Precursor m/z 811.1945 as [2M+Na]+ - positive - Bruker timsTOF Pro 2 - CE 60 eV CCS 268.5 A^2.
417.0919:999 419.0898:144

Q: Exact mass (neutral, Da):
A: 394.1021
Q: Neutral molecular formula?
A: C18H22N2O4S2
